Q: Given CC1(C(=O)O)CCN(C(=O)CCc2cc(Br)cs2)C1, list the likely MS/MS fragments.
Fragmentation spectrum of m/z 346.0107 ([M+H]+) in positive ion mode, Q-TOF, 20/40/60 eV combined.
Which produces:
Mass|rel_int|annotation
82.065|6|C5H8N+
84.081|100|C5H10N+
96.003|8|C5H4S+
110.019|4|C6H6S+
112.076|27|C6H10NO+
128.071|4|C6H10NO2+
130.087|65|C6H12NO2+
156.065|3|C7H10NO3+
174.922|54|C5H4BrS+
300.005|5|C12H15BrNOS+
346.011|40|C13H17BrNO3S+
CCS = 169.2
